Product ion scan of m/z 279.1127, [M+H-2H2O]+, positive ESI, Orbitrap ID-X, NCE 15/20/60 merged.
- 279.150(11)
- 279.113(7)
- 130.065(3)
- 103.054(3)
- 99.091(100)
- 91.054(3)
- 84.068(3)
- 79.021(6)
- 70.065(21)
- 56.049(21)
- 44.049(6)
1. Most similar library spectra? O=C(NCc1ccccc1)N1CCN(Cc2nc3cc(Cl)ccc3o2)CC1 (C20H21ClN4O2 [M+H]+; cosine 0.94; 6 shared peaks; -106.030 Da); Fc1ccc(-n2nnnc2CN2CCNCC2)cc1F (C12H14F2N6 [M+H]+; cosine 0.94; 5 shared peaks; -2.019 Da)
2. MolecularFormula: C17H18N2O4
3. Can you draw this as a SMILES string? COC(=O)c1ccc(NCN2C(=O)C3CC=CCC3C2=O)cc1
4. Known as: methyl 4-{[(1,3-dioxo-1,3,3a,4,7,7a-hexahydro-2H-isoindol-2-yl)methyl]amino}benzoate
